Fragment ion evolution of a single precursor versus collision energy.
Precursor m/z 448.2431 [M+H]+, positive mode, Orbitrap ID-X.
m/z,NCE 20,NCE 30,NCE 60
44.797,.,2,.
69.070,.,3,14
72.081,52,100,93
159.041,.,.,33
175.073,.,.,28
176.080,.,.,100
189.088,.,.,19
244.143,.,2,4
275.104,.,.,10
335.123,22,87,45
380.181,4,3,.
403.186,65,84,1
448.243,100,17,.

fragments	403.186 C20H22F3N6+; 335.123 C15H14F3N6+; 72.081 C4H10N+; 69.070 C5H9+
formula	C22H28F3N7
smiles	CC(C1CC1)n1cnc2c(NCc3cccc(C(F)(F)F)c3)nc(NCCN(C)C)nc21
